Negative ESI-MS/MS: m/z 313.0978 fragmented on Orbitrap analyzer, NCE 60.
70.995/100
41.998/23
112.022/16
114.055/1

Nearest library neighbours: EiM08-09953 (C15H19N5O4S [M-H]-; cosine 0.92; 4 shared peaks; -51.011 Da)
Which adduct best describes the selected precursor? [M-H]-
What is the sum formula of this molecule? C12H18N4O4S
What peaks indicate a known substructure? 41.998 = cyanate
Identify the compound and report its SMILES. Cc1nc(C)c(C(=O)NC(CCCNC(N)=O)C(=O)O)s1
